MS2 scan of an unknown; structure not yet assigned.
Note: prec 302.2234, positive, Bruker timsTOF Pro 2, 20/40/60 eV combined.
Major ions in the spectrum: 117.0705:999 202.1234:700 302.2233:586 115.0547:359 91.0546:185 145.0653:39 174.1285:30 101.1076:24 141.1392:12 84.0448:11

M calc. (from [M+H]+): 302.2234 - 1.0073 = 301.2161 Da
10 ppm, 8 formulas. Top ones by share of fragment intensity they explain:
C18H27N3O +2.4 ppm, 100%
C8H25F2N9O +3.7 ppm, 32%
C11H24FN9 +7.5 ppm, 11%
Chosen: C18H27N3O. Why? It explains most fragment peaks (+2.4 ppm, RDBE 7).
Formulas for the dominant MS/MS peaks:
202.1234 C13H16NO+, loss of C5H12N2
145.0653 C10H9O+, loss of C8H19N3
117.0705 C9H9+, loss of C9H19N3O
115.0547 C9H7+, loss of C9H21N3O
91.0546 C7H7+, loss of C11H21N3O
Substructures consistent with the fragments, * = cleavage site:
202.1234 *C(C)CNC(=O)C1(c2ccccc2)CC1
145.0653 *C(=O)C1(c2ccccc2)CC1
117.0705 *C1(c2ccccc2)CC1
115.0547 *C1(c2ccccc2)CC1
The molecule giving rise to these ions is CC(CNC(=O)C1(c2ccccc2)CC1)N1CCN(C)CC1 (C18H27N3O).
